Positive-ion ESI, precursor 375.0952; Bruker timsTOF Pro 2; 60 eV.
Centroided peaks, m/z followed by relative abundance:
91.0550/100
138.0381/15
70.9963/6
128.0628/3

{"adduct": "[M+H]+", "neutral_mass": "374.0871", "formula": "C17H18N4O2S2", "diagnostic_ions": "91.0550 = benzyl/tropylium", "rdbe": "11", "smiles": "Cc1nnc(S(=O)(=O)Cc2csc(C3CC3)n2)n1Cc1ccccc1", "name": "4-benzyl-3-[(2-cyclopropyl-1,3-thiazol-4-yl)methanesulfonyl]-5-methyl-4H-1,2,4-triazole"}
